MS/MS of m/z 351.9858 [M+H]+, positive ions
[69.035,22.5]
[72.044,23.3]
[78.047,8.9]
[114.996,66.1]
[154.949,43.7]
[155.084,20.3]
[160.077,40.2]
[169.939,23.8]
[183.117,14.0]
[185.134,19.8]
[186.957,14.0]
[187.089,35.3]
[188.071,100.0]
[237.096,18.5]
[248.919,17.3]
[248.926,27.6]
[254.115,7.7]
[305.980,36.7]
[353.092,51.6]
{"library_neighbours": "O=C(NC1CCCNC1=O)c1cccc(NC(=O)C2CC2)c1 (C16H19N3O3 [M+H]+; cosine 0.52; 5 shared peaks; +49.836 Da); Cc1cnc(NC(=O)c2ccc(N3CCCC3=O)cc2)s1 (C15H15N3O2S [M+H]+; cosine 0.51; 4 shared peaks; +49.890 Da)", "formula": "C11H14BrNO5S", "smiles": "Brc1cc(OC)cc(S(=O)(=O)N(C)C(C)C(=O)O)c1", "instrument": "Bruker timsTOF Pro 2", "collision_energy": "20/40/60 eV combined", "ccs": "178.8"}
